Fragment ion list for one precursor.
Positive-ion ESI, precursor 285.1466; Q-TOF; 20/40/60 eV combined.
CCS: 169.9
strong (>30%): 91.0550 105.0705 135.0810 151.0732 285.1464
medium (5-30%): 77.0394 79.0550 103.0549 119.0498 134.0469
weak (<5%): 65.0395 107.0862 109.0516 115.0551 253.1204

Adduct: [M+H]+
Formula: C14H16N6O
Smiles: COCc1ccc(CNc2nc(N)nc3nc[nH]c23)cc1
